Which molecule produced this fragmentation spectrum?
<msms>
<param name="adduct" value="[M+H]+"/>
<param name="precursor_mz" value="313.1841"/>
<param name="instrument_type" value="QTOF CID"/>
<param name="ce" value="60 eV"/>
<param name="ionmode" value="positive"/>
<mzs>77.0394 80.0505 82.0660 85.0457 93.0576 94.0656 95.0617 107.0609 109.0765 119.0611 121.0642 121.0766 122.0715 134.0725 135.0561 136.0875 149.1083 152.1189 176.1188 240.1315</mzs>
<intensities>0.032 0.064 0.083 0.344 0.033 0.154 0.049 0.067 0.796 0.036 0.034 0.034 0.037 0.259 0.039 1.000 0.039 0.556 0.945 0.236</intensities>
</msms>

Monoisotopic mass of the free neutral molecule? 312.1762
The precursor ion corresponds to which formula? C15H23F2N4O+
Fragment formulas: 240.1315 C12H16F2N3+; 109.0765 C6H9N2+; 85.0457 C5H6F+
State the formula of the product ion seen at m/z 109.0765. C6H9N2+
Loss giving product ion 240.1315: C3H7NO
Formula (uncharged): C15H22F2N4O
rdbe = 6
Notes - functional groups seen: amide; tertiary amine; pyrazole
Annotated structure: CN(C)C(=O)C1c2cnn(C)c2CCN1CC1CC(F)(F)C1
